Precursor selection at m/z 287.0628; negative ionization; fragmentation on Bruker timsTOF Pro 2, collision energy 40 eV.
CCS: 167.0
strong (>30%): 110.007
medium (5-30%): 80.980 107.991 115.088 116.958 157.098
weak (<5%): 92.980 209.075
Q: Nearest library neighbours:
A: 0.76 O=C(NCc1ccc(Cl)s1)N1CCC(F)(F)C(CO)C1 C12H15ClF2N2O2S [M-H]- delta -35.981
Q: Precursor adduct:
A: [M-H]-
Q: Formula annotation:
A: C12H17ClN2O2S
Q: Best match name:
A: N-[(5-chlorothiophen-2-yl)methyl]-2-acetamido-3-methylbutanamide
Q: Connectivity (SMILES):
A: CC(=O)NC(C(=O)NCc1ccc(Cl)s1)C(C)C
